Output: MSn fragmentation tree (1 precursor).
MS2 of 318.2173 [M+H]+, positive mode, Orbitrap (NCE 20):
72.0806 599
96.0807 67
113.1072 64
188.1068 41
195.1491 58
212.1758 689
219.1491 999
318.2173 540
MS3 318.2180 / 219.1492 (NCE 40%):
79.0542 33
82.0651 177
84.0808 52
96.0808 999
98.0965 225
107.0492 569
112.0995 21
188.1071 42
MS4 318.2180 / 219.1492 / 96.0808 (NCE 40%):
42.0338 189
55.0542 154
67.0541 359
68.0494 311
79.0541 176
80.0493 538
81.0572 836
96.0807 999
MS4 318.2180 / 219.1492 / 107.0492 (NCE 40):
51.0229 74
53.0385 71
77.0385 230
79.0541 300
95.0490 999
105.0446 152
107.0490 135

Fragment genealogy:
C18H28N3O2+, minus C5H9NO gives C13H19N2O+, minus C7H9NO gives C6H10N+
C18H28N3O2+, minus C5H9NO gives C13H19N2O+, minus C6H12N2 gives C7H7O+
Q: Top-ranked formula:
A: C18H27N3O2
Q: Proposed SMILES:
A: c1ccc2c(c1)CNCC1(CCN(C(=O)C(N)C(C)C)CC1)O2
